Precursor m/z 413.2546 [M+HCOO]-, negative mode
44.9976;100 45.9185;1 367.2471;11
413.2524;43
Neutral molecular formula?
C21H36O5
Which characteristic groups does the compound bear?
alcohol; steroid-type tetracycle
So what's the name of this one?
Cortol
Proposed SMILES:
CC12CCC(O)CC1CCC1C2C(O)CC2(C)C1CCC2(O)C(O)CO
MS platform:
Orbitrap ID-X
Energy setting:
NCE 20
